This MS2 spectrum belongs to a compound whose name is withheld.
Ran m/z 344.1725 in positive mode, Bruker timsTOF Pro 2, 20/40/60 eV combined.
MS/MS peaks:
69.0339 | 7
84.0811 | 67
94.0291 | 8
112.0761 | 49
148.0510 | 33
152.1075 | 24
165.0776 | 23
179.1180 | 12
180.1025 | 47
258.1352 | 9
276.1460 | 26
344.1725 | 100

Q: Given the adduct [M+H]+, what is the neutral mass? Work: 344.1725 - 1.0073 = 343.1652 Da.
A 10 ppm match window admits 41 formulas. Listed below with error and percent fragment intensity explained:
C17H21N5O3 +2.3 ppm, 100%
C15H26N3O4P -2.5 ppm, 100%
C12H22ClN9O +4.8 ppm, 100%
Coverage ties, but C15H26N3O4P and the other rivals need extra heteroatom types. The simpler C17H21N5O3 is right (+2.3 ppm; RDBE 10).
Breaking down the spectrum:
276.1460 C13H18N5O2+, loss of C4H4O
180.1025 C10H14NO2+, loss of C7H8N4O
148.0510 C7H6N3O+, loss of C10H16N2O2
112.0761 C6H10NO+, loss of C11H12N4O2
84.0811 C5H10N+, loss of C12H12N4O3; tetrahydropyridinium (piperidine type)
Each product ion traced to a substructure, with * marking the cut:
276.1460 *c1n[nH]c(CNC(=O)C2CCCN(C(=O)C3CC3)C2)n1
180.1025 *C(=O)C1CCCN(C(=O)C2CC2)C1
148.0510 *Cc1nc(-c2ccco2)n[nH]1
84.0811 *C1CCCN(*)C1
Taken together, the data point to O=C(NCc1nc(-c2ccco2)n[nH]1)C1CCCN(C(=O)C2CC2)C1 (C17H21N5O3).
